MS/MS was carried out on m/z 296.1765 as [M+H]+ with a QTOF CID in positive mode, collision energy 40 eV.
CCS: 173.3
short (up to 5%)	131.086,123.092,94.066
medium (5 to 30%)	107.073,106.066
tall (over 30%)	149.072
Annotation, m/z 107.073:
C7H9N+
Elemental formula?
C18H21N3O
Substructures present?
urea; benzene ring; pyridine
Resolved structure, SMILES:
Cc1ccc(CNC(=O)NC2(C)Cc3ccccc3C2)cn1
